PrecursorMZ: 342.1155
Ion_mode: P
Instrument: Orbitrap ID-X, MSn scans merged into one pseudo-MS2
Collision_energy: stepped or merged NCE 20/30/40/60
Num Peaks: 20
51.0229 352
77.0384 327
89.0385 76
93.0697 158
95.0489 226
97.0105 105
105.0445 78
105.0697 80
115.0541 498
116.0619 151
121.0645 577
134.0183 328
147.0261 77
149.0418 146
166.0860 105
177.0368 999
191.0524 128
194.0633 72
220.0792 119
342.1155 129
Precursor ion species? [M+H]+. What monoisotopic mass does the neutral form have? 341.1086. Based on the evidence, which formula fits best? C19H19NO3S. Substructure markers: 77.0384 = phenyl. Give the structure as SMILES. CC(Oc1ccccc1)C(=O)NCCc1ccc(-c2ccoc2)s1.
